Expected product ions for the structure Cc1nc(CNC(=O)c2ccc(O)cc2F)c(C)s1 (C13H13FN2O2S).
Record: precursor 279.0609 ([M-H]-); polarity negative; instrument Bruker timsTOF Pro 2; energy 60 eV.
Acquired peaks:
productMz <- c(146.0244, 136.0202, 111.0257, 110.0178, 105.0453, 105.0223, 91.0196, 90.0116)
relInt <- c(0.02, 0.14, 1.00, 0.17, 0.04, 0.04, 0.41, 0.04)
ion <- c("C8H4NO2-", "C7H3FNO-", "C6H4FO-", "C6H3FO-", NA, "C6H3NO-", NA, "C6H2O-")
